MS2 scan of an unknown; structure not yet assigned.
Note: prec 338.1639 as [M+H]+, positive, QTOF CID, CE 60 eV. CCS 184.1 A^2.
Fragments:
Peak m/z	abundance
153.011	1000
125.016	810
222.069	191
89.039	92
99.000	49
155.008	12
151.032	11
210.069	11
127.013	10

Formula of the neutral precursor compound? C17H24ClN3O2
Functional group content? amide, tertiary amine, benzene ring, aryl chloride
Compound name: 2-[4-(3-chloro-4-methylbenzoyl)-1,4-diazepan-1-yl]-N,N-dimethylacetamide
Assigned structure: C(=O)(c1ccc(C)c(Cl)c1)N1CCCN(CC(=O)N(C)C)CC1
